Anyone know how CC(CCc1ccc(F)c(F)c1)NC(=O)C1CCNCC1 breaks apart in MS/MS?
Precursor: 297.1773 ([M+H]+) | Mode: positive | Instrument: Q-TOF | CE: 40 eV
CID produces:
> (127.036 | 299) = C7H5F2+
> (112.076 | 999) = C6H10NO+
> (94.066 | 332) = C6H8N+
> (93.059 | 35)
> (84.082 | 958) = C5H10N+
> (84.045 | 26) = C4H6NO+
> (77.039 | 46)
> (68.050 | 35) = C4H6N+
Collision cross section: 167.7
